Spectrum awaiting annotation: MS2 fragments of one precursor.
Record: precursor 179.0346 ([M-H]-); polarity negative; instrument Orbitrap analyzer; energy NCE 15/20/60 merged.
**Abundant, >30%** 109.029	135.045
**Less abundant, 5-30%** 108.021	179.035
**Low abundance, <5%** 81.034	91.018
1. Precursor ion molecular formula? C9H7O4-
2. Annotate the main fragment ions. 135.045 C8H7O2-; 109.029 C6H5O2-; 108.021 C6H4O2-
3. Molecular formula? C9H8O4
4. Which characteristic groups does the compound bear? carboxylic acid; benzene ring
5. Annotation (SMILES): O=C(O)C1COc2ccccc2O1
